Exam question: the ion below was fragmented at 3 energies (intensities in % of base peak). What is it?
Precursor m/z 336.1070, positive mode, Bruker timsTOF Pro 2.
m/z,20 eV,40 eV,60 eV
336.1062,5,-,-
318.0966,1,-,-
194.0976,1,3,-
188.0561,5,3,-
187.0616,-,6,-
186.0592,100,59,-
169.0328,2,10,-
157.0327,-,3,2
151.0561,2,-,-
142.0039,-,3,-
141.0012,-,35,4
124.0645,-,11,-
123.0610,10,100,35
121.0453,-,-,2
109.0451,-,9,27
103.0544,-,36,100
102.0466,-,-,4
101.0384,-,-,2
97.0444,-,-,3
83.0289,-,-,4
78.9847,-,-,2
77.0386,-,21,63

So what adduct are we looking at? [M+H]+
Which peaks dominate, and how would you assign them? 123.0610 C8H8F+, 109.0451 C7H6F+, 103.0544 C8H7+, 77.0386 C6H5+
Based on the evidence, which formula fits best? C17H18FNO3S
Top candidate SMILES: O=C(CCc1cccc(F)c1)NCCS(=O)(=O)c1ccccc1
